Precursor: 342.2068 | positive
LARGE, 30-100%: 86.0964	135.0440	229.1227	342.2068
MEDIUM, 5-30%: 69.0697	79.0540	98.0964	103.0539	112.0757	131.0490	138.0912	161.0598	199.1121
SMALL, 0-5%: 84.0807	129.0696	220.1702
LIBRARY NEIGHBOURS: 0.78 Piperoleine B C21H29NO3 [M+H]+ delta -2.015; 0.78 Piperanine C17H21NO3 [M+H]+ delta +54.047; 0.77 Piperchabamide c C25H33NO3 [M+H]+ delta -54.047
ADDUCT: [M+H]+
CANDIDATE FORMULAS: C21H27NO3 (+1.3 ppm), C15H33Cl2N3O (-1.6 ppm), C13H31N3O5S (+3.2 ppm); 14 CHNOPSFCl formulas within 5 ppm
FORMULA: C21H27NO3
NP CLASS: Alkaloids / Lysine alkaloids / Piperidine alkaloids
SMILES: C1Oc2ccc(C=CCCCCC=CC(=O)N3CCCCC3)cc2O1
NAME: Pipernonaline
MAIN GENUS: Piper
INSTRUMENT: Orbitrap ID-X
COLLISION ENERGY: NCE 20/30/60 merged
